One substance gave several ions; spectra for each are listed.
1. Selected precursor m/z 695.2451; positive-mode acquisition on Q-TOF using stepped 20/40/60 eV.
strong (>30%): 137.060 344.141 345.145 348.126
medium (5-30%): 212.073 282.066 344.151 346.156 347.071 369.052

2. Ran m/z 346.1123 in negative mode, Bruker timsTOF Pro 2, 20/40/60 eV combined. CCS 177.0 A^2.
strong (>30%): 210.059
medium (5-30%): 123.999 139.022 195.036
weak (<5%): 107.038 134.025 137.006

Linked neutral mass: 347.1189 from 695.2451 as [2M+H]+, 347.1196 from 346.1123 as [M-H]-
formula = C18H21NO4S
fragments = from the [2M+H]+ precursor, 348.126 C18H22NO4S+, 212.073 C10H14NO2S+, 137.060 C8H9O2+
smiles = COc1ccc(SC(C)C(=O)NCc2ccc(O)c(OC)c2)cc1
